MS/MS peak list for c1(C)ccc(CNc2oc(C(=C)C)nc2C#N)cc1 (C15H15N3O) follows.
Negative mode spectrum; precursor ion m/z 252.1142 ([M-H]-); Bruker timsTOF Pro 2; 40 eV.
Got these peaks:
major (> 30 %):
120.0326
moderate (5–30 %):
106.0047, 119.0250, 147.0438
